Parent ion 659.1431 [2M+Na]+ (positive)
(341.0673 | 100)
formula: C16H15ClN2O3
instrument: Bruker timsTOF Pro 2
collision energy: 40 eV
ccs: 245.8
